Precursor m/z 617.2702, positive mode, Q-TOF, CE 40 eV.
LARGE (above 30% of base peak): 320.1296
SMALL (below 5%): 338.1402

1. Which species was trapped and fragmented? [2M+Na]+
2. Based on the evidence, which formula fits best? C15H23NO3S
3. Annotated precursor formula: C30H46N2NaO6S2+
4. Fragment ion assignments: 320.1296 C15H23NNaO3S+
5. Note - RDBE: 5
